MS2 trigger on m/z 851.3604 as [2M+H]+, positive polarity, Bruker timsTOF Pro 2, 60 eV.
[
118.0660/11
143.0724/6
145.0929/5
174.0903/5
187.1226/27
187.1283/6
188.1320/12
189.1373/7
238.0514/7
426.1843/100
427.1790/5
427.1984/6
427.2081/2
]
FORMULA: C23H27N3O3S
PRECURSOR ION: C46H55N6O6S2+
FRAGMENTS: 426.1843 C23H28N3O3S+; 188.1320 C12H16N2+; 187.1226 C12H15N2+
GROUPS: amide; tertiary amine; aniline nitrogen; sulfonamide; benzene ring; pyrrolidine
SMILES: CC(=O)N1c2ccc(S(=O)(=O)N3CC4CCCN4Cc4ccccc43)cc2CC1C
